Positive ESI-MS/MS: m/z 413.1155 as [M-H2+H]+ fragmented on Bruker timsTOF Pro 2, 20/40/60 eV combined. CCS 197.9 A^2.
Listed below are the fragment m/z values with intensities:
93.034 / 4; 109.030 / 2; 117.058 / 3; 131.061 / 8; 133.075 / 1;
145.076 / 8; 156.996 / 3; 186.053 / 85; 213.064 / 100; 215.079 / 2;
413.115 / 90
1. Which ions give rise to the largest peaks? 213.064 C10H8F3N2+, 186.053 C9H7F3N+, 145.076 C9H9N2+
2. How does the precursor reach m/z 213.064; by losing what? C9H12O3S
3. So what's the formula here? C19H21F3N2O3S
4. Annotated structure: CC(C)Oc1ccc(S(=O)(=O)Nc2cccc3c2CN(CC(F)(F)F)C3)cc1
